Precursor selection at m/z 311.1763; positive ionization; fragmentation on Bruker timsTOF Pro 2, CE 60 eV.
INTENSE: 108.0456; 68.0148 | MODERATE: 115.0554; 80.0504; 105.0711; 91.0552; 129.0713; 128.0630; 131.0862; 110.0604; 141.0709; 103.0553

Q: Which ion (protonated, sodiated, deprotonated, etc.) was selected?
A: [M+H]+
Q: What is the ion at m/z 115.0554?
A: C9H7+
Q: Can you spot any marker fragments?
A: 91.0552 = benzyl/tropylium
Q: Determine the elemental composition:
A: C19H22N2O2
Q: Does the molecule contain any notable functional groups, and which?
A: amide, benzene ring, piperidine
Q: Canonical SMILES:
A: Cc1ccccc1C1CCN(C(=O)c2conc2C2CC2)CC1
